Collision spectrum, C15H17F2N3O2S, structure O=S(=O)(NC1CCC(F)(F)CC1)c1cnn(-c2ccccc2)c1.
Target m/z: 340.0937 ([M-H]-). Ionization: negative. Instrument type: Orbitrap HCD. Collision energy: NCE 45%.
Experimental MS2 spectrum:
143.062: 999 = C9H7N2-; 92.051: 53 = C6H6N-; 141.046: 51 = C9H5N2-; 50.003: 46 = C3N-
